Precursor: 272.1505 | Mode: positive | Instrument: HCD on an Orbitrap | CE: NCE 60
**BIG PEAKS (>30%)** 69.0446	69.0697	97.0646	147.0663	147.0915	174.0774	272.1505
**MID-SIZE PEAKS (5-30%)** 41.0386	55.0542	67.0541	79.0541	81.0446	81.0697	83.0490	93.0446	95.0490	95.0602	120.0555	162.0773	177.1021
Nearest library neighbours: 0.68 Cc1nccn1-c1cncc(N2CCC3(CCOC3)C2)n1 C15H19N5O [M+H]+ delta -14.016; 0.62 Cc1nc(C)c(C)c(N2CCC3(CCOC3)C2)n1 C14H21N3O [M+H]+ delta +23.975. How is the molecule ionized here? [M+H]+. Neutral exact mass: 271.1433. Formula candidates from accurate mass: C14H17N5O (-0.3 ppm), C10H22FNO6 (+0.4 ppm), C14H25NS2 (+1.4 ppm), C9H17F4N5 (+4.5 ppm); 7 CHNOPSFCl formulas within 5 ppm. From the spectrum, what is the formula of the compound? C14H17N5O. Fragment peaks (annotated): 174.0774 C8H8N5+; 97.0646 C6H9O+; 69.0446 C3H5N2+. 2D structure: c1cn(-c2cc(N3CCC4(CCOC4)C3)ncn2)cn1.
